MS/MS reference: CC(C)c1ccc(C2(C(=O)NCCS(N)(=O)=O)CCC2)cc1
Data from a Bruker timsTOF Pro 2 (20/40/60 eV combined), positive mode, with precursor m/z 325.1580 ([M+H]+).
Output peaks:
173.133 Th, 100 C13H17+; 145.102 Th, 85 C11H13+; 131.086 Th, 16 C10H11+
130.078 Th, 14 C10H10+; 117.071 Th, 9 C9H9+; 91.055 Th, 8 C7H7+
129.071 Th, 8 C10H9+; 105.071 Th, 7 C8H9+; 115.055 Th, 4
325.159 Th, 4 C16H25N2O3S+; 103.055 Th, 3 C8H7+; 128.063 Th, 3 C10H8+
CCS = 180.7
